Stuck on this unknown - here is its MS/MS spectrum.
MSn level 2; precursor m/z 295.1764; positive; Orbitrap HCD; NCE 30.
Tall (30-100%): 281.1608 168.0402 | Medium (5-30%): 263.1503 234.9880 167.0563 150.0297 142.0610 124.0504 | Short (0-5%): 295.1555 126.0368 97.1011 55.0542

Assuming [M+H]+, subtracting the adduct gives 295.1764 - 1.0073 = 294.1691 Da for the neutral.
My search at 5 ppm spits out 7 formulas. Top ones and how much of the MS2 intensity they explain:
C14H22N4O3 -0.2 ppm, 97%
C12H24F2N4S +0.5 ppm, 71%
C9H23ClN8O +2.7 ppm, 85%
Most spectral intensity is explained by C14H22N4O3; it sits at -0.2 ppm with RDBE 6.
Main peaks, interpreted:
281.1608 C13H21N4O3+, loss of CH2
168.0402 C6H6N3O3+, loss of C8H17N
150.0297 C6H4N3O2+, loss of C8H19NO
142.0610 C5H8N3O2+, loss of C9H15NO
124.0504 C5H6N3O+, loss of C9H17NO2
Fragment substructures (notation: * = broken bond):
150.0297 *C(=O)Nc1cc(C(*)=O)nn1C
Matched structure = methyl 1-methyl-5-[({[1-(propan-2-yl)cyclopropyl]methyl}carbamoyl)amino]-1H-pyrazole-3-carboxylate, C14H22N4O3, COC(=O)c1cc(NC(=O)NCC2(C(C)C)CC2)n(C)n1
